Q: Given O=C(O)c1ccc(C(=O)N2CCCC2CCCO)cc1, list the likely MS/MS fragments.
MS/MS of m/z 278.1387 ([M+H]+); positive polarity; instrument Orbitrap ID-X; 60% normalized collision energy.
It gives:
peak_mz 55.0543; abundance 5
peak_mz 65.0387; abundance 42
peak_mz 67.0543; abundance 13
peak_mz 70.0653; abundance 3
peak_mz 93.0338; abundance 3
peak_mz 95.0493; abundance 9
peak_mz 95.0858; abundance 3
peak_mz 111.0445; abundance 3
peak_mz 112.1124; abundance 3
peak_mz 121.0288; abundance 16
peak_mz 139.0395; abundance 21
peak_mz 149.0239; abundance 100
